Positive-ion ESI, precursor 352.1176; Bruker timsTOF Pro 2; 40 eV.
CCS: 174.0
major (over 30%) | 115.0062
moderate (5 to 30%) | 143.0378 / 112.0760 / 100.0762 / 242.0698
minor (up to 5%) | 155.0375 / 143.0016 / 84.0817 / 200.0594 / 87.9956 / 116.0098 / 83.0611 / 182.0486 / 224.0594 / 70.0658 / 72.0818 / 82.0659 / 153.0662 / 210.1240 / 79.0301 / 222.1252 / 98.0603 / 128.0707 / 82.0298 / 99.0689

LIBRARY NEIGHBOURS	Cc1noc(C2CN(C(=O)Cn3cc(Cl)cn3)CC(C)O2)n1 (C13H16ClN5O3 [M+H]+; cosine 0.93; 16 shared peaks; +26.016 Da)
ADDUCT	[M+H]+
CANDIDATE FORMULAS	C15H18ClN5O3 (+1.4 ppm), C15H21Cl2F2N3 (+6.4 ppm), C12H21F4NO4S (-6.9 ppm), C12H18FN3O8 (+7.2 ppm), C16H21N3O2S2 (+8.0 ppm); 88 CHNOPSFCl formulas within 10 ppm
FORMULA	C15H18ClN5O3
PRECURSOR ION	C15H19ClN5O3+
DIAGNOSTIC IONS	100.0762 = methylene-morpholinium
RDBE	9
SMILES	CC1CN(C(=O)Cn2cc(Cl)cn2)CC(c2nc(C3CC3)no2)O1
